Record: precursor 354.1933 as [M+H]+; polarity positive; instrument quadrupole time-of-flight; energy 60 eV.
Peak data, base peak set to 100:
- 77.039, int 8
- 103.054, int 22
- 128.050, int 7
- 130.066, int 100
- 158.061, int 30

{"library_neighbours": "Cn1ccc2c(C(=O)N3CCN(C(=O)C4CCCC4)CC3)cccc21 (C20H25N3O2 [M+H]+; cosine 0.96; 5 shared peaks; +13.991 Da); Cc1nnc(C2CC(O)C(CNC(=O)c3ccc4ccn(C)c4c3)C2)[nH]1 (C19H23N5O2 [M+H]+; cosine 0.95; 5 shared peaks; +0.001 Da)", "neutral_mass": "353.1852", "formula": "C19H23N5O2", "smiles": "Cn1cnnc1C1CC(O)C(CNC(=O)c2cccc3c2ccn3C)C1"}
